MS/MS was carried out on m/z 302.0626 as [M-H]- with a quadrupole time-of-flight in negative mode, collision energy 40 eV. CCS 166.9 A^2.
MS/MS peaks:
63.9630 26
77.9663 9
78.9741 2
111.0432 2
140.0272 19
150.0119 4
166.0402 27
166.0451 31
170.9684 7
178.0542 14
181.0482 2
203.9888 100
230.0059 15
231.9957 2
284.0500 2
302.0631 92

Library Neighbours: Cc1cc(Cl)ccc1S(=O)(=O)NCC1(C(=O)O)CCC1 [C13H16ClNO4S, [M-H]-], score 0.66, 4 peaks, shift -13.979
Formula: C13H18ClNO3S
Groups: alcohol, sulfonamide, benzene ring, aryl chloride
Smiles: Cc1c(Cl)cccc1S(=O)(=O)NC1CCC(O)CC1
Name: 3-chloro-N-(4-hydroxycyclohexyl)-2-methylbenzene-1-sulfonamide
